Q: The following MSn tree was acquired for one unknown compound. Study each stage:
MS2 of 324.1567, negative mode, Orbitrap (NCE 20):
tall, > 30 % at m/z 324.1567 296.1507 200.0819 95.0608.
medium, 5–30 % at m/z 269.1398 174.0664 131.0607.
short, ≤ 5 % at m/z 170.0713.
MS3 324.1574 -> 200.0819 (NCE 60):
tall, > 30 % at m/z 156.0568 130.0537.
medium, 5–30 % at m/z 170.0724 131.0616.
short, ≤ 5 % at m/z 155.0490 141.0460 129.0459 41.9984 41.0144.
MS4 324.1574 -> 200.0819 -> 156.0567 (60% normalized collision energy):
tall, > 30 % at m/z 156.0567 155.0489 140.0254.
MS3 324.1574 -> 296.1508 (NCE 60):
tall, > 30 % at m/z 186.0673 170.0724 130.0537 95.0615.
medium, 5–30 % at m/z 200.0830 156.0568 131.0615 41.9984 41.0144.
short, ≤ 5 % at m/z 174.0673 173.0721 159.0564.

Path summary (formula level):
C16H18N7O- -(N2)-> C16H18N5O-
Adduct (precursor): [M-H]-. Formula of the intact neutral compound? C16H19N7O. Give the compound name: EiM08-40251. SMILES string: Cc1cc(C)n(CCNC(=O)c2ccc(C)c(-n3cnnn3)c2)n1.
